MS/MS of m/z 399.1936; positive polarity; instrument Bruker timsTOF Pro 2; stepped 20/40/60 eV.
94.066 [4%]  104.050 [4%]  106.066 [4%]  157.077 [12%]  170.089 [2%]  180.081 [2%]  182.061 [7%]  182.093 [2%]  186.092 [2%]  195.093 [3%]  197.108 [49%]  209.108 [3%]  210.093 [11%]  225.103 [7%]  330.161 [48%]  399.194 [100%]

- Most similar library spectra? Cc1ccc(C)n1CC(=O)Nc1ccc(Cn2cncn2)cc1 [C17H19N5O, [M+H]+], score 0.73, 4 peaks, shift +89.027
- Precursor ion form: [M+H]+
- Neutral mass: 398.1855
- Possible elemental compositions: C12H24F6N6O2 (-0.4 ppm), C23H22N6O (+2.0 ppm), C22H26N2O5 (+5.4 ppm), C12H27F5N6OS (-6.0 ppm), C25H31ClS (+7.1 ppm); 94 CHNOPSFCl formulas within 10 ppm
- Elemental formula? C23H22N6O
- Note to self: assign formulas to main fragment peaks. 330.161 C21H20N3O+; 225.103 C14H13N2O+; 210.093 C14H12NO+; 197.108 C13H13N2+; 157.077 C10H9N2+
- Which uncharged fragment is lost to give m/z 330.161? C2H3N3
- What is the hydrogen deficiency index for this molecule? 16
- Chemical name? 3-phenyl-N-{2-[(1H-1,2,4-triazol-1-yl)methyl]phenyl}-5H,6H,7H,8H-imidazo[1,5-a]pyridine-7-carboxamide
- Give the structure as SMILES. O=C(Nc1ccccc1Cn1cncn1)C1CCn2c(cnc2-c2ccccc2)C1
